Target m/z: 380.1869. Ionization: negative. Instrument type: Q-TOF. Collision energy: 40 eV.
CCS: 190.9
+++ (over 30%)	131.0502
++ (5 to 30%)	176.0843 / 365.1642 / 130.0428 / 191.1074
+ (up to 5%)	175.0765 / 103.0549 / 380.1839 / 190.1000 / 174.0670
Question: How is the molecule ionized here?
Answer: [M-H]-
Question: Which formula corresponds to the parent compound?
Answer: C23H27NO4
Question: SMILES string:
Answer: COc1ccc(C2(C(=O)NC3CCc4c(O)cccc43)CCCC2)cc1OC
